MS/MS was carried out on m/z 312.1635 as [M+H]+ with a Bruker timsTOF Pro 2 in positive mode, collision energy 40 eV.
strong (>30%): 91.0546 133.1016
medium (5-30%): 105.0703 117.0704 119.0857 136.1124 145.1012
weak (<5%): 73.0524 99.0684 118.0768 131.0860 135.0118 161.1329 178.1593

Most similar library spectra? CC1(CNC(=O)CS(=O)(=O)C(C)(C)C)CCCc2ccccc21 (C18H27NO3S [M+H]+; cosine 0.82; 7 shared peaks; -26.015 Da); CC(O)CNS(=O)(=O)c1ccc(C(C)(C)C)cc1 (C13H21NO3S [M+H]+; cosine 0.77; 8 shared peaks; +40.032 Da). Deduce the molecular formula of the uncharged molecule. C16H25NO3S. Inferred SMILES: CCS(=O)(=O)CC(=O)NCCCc1ccc(C(C)C)cc1.
